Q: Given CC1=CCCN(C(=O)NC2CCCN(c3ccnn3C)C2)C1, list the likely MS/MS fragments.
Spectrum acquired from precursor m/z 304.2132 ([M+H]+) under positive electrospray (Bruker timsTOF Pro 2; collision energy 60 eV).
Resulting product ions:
79.055:364
81.071:395
96.056:199
108.057:420
110.072:1000
136.088:849
164.119:354
207.125:177
CCS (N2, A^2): 176.3
